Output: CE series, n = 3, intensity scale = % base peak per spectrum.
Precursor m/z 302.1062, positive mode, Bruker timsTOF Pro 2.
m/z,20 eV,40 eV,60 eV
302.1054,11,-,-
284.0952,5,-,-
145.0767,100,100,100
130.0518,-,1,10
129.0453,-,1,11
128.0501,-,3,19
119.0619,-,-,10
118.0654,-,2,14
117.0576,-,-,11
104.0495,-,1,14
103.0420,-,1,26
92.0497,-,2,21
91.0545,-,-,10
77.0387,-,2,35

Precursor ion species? [M+H]+. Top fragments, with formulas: 145.0767 C9H9N2+, 129.0453 C8H5N2+, 128.0501 C9H6N+, 118.0654 C8H8N+, 117.0576 C8H7N+, 104.0495 C7H6N+, 103.0420 C7H5N+, 92.0497 C6H6N+. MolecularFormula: C16H16ClN3O. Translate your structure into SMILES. Cn1c(CNc2cc(CO)ccc2Cl)nc2ccccc21.
